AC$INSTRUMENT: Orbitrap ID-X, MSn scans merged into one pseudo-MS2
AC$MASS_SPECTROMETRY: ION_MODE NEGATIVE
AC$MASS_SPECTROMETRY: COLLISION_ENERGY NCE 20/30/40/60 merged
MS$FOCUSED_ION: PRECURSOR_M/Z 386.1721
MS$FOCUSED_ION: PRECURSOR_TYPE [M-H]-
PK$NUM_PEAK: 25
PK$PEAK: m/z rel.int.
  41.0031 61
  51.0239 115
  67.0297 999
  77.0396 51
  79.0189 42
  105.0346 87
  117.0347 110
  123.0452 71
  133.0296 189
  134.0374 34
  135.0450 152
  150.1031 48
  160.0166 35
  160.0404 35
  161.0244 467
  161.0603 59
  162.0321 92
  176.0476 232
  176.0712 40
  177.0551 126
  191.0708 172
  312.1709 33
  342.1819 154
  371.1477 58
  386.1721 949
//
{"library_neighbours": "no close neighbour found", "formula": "C20H25N3O5", "precursor_ion": "C20H24N3O5-", "groups": "carboxylic acid; amide; methoxy; benzene ring; piperidine; pyrazole", "smiles": "c1cc(CCC(=O)N2CCC(n3cc(C(=O)O)cn3)CC2)c(OC)c(OC)c1"}
